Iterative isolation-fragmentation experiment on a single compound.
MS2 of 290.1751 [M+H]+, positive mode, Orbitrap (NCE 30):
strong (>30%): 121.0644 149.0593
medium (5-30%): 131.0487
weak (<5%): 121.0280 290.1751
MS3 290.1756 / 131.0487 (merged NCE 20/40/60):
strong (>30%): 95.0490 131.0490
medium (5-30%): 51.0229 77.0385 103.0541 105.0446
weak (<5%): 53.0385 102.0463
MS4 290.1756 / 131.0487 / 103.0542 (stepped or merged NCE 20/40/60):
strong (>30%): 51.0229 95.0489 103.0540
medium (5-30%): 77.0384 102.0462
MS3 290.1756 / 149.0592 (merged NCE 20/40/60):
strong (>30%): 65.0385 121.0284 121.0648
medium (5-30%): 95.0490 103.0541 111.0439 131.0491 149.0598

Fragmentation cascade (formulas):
C17H24NO3+, minus C8H17NO2 gives C9H7O+, minus CO gives C8H7+
C17H24NO3+, minus C8H15NO gives C9H9O2+
Which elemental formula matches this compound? C17H23NO3. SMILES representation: CCOc1ccccc1C(=O)N1CCOC2CCCCC21.
